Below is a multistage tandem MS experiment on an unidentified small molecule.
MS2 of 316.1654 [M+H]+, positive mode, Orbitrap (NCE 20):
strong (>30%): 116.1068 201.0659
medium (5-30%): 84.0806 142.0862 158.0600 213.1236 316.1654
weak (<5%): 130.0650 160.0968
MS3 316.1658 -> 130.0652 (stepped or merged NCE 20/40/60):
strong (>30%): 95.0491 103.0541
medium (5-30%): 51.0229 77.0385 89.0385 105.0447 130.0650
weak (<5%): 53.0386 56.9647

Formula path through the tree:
C17H22N3O3+ -(C8H14N2O3)-> C9H8N+
Give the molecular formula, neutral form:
C17H21N3O3
Annotation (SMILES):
COC1CCCN(C(=O)NCc2coc(-c3ccccc3)n2)C1
